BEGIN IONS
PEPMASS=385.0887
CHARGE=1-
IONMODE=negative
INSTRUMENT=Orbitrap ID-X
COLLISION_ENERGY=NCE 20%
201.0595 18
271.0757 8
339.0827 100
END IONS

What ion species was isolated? [M+HCOO]-
Which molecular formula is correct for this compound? C15H15ClF2N4O
Canonical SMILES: Cn1ncc(NC(=O)N2CC(c3ccc(Cl)cc3)C2)c1C(F)F
